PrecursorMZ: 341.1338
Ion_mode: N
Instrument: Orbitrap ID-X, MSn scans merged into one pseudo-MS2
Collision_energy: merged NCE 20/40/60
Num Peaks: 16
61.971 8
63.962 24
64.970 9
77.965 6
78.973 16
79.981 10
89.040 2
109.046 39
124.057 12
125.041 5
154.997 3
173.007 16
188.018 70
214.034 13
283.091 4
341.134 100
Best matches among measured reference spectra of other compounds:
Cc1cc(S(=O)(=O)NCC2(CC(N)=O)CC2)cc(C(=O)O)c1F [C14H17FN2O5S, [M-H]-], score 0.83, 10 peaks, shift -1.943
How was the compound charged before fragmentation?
[M-H]-
Proposed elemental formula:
C16H23FN2O3S
Elucidated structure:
Cc1cc(F)ccc1S(=O)(=O)NC1CCN(C2CCOCC2)C1
